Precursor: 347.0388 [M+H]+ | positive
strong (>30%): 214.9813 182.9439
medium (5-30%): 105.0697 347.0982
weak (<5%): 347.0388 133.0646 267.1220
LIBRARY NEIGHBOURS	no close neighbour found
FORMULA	C16H15BrN2O2
FRAGMENTS	214.9813 C7H8BrN2O+, 182.9439 C7H4BrO+, 105.0697 C8H9+
SMILES	O=C(CCc1ccccc1)NNC(=O)c1ccccc1Br
INSTRUMENT	Orbitrap ID-X
COLLISION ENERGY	NCE 15
